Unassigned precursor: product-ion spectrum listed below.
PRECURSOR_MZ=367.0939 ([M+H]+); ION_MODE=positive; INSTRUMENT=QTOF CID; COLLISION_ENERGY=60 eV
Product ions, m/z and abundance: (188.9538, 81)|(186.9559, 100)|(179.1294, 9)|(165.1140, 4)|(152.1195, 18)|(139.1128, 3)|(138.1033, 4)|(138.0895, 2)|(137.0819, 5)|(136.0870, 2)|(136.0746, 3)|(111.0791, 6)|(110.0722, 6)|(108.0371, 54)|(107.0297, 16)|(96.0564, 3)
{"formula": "C16H20BrFN4", "smiles": "CC(C)Cc1nnc2n1CCN(Cc1ccc(F)c(Br)c1)C2"}
